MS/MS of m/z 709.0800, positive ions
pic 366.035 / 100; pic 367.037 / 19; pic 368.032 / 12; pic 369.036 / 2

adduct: [2M+Na]+
formula: C16H13N3O2S2
instrument: Bruker timsTOF Pro 2
collision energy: 20 eV
ccs: 255.6
